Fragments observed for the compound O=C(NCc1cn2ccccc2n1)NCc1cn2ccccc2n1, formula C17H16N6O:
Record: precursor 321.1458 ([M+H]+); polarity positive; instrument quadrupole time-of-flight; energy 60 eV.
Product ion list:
78.0341 / 7; 105.0449 / 40; 131.0609 / 100
